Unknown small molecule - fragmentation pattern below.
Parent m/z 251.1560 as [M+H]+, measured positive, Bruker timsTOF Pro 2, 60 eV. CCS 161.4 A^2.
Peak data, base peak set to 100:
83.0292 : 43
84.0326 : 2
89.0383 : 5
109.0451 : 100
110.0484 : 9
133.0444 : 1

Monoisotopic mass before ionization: 250.1481. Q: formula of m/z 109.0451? C7H6F+. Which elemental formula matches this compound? C14H19FN2O. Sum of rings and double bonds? 6. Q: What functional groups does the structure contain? amide, primary amine, benzene ring, aryl fluoride. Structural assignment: O=C(CCCN)N(Cc1cccc(F)c1)C1CC1.
